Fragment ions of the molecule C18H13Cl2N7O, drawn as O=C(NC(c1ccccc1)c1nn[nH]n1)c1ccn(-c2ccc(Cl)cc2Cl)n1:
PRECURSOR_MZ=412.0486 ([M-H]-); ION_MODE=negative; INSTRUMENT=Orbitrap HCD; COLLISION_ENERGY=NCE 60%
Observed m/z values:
strong (>30%): 210.9828 [C9H5Cl2N2-] 175.0062 [C9H4ClN2-] 159.9720 139.0296 [C9H3N2-] 42.0093 41.9981 [CNO-]
medium (5-30%): 183.9719 50.0031 [C3N-]
weak (<5%): 101.0391 65.0140 [C3HN2-]
